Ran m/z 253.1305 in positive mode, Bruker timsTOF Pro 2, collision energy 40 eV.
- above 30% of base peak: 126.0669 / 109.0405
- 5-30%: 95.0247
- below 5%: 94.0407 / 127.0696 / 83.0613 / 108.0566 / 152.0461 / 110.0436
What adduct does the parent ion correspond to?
[M+H]+
Monoisotopic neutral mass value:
252.1222
Which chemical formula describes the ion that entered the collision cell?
C11H17N4O3+
Fragment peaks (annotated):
126.0669 C5H8N3O+; 109.0405 C5H5N2O+; 95.0247 C4H3N2O+; 94.0407 C4H4N3+; 83.0613 C4H7N2+
Which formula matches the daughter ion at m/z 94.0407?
C4H4N3+
What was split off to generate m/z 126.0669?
C6H9NO2
Neutral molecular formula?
C11H16N4O3
What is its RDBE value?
6
Functional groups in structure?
alcohol; methoxy; urea; pyrimidine
Best-matching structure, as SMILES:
C1CC(CO)(NC(=O)Nc2ccnc(OC)n2)C1
